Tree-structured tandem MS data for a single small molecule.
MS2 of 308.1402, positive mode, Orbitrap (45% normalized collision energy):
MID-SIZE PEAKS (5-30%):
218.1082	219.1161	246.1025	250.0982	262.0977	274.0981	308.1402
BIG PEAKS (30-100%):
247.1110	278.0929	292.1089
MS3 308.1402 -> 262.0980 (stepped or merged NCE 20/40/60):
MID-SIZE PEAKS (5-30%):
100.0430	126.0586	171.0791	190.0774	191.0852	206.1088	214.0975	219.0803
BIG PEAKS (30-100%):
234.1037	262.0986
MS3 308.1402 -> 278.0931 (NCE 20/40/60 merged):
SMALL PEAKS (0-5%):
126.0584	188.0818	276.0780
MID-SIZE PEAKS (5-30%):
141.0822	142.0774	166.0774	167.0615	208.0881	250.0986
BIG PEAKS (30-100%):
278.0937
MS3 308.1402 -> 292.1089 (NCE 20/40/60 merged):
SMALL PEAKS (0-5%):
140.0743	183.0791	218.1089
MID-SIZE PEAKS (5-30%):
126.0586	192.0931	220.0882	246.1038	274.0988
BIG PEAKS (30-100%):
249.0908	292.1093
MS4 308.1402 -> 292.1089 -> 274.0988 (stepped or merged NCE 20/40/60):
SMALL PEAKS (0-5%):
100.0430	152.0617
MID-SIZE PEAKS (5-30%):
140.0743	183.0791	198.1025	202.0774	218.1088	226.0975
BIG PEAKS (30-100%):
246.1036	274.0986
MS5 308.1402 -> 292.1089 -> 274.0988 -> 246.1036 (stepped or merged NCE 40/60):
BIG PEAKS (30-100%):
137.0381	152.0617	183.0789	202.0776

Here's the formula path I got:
C15H19FN3O3+ -(C2H6O)-> C13H13FN3O2+
C15H19FN3O3+ -(C2H6)-> C13H13FN3O3+
C15H19FN3O3+ -(CH4)-> C14H15FN3O3+ -(H2O)-> C14H13FN3O2+ -(CO)-> C13H13FN3O+
Q: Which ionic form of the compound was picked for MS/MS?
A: [M+H]+
Q: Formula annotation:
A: C15H18FN3O3
Q: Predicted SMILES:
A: CCc1ncnc(Nc2cc(OC)c(OC)c(OC)c2)c1F
